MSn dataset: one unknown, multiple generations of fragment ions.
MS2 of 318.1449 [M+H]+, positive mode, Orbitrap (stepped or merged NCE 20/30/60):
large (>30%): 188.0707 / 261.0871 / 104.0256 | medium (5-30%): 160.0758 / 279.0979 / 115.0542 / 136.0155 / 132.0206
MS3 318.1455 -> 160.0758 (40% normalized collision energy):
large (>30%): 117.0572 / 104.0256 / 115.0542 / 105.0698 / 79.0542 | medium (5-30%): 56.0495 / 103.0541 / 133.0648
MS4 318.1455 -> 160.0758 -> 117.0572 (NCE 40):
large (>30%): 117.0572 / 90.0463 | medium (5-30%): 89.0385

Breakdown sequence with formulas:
C16H20N3O4+ -(C6H10N2O3)-> C10H10NO+ -(C2H3O)-> C8H7N+
Formula:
C16H19N3O4
Q: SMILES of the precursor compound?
NC(=O)C1CN(C(=O)c2ccc(C(=O)NC3CC3)cc2)CCO1
